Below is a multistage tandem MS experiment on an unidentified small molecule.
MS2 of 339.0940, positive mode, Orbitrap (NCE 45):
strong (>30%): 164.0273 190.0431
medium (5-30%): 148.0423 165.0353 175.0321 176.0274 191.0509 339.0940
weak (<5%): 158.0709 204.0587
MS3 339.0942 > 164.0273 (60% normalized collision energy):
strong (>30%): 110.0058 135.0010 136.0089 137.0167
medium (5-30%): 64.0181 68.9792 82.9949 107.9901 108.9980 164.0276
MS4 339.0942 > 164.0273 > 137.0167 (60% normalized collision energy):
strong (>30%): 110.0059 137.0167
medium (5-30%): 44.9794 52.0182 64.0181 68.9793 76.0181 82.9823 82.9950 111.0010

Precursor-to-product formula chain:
C14H19N4O2S2+ -(C7H13NO2S)-> C7H6N3S+ -(CHN)-> C6H5N2S+
{"adduct": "[M+H]+", "formula": "C14H18N4O2S2", "smiles": "C1(CN(C)S(=O)(=O)C2CC2)CN(c2ncnc3ccsc23)C1"}
